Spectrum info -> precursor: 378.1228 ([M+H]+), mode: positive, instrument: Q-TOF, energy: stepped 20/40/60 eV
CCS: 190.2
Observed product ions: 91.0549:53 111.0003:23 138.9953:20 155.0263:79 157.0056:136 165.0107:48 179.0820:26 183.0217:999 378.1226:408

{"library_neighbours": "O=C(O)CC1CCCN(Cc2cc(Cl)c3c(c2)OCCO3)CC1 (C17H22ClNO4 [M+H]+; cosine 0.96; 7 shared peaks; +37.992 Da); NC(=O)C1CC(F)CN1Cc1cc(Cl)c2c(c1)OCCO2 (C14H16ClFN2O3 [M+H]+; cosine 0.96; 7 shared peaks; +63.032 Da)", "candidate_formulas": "C17H12FN9O (+1.7 ppm), C18H20ClN3O4 (+3.4 ppm), C23H20ClNO2 (-7.2 ppm); 118 CHNOPSFCl formulas within 10 ppm", "formula": "C18H20ClN3O4", "precursor_ion": "C18H21ClN3O4+", "fragments": "183.0217 C9H8ClO2+; 165.0107 C9H6ClO+; 157.0056 C7H6ClO2+; 155.0263 C8H8ClO+; 91.0549 C7H7+", "diagnostic_ions": "91.0549 = benzyl/tropylium", "rdbe": "10", "smiles": "O=C(NCc1cc(Cl)c2c(c1)OCCO2)c1ncoc1C1CCNCC1", "name": "N-[(8-chloro-2,3-dihydro-1,4-benzodioxin-6-yl)methyl]-5-(piperidin-4-yl)-1,3-oxazole-4-carboxamide"}
